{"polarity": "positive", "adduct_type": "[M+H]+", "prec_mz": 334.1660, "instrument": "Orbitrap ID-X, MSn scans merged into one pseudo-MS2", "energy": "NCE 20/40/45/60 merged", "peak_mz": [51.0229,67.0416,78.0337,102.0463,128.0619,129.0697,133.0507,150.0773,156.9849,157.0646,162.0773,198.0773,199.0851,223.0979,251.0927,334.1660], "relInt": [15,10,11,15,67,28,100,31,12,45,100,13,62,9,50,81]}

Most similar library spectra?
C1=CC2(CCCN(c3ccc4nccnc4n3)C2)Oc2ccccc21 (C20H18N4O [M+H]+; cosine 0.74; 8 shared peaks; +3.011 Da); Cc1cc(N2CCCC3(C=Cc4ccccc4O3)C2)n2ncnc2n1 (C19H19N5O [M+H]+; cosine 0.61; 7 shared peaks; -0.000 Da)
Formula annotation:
C19H19N5O
Parent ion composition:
C19H20N5O+
What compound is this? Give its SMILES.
Cn1ncc2c(N3CCCC4(C=Cc5ccccc5O4)C3)ncnc21
Chemical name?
1'-{1-methyl-1H-pyrazolo[3,4-d]pyrimidin-4-yl}spiro[chromene-2,3'-piperidine]
